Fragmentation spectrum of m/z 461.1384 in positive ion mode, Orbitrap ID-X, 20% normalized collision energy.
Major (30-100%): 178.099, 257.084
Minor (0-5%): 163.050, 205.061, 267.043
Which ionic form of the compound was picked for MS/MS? [M+H]+. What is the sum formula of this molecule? C22H24N2O7S. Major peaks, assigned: 257.084 C12H17O4S+; 178.099 C11H14O2+. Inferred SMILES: CCOc1cc(C(CS(C)(=O)=O)N2C(=O)c3cccc(NC(C)=O)c3C2=O)ccc1OC. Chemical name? Apremilast.
